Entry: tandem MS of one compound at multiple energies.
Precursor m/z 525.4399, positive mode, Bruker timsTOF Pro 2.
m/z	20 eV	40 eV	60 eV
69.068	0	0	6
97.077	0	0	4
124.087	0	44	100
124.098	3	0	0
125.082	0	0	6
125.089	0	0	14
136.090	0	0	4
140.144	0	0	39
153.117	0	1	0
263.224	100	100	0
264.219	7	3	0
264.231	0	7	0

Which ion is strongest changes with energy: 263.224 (C15H27N4+) at the low end, 124.087 (C6H10N3+) at the high end.
Ion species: [2M+H]+. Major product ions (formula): 263.224 C15H27N4+, 140.144 C9H18N+, 124.087 C6H10N3+. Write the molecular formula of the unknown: C15H26N4. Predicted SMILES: CC1CC(C)(C)CC1NCCc1nnc2n1CCC2.
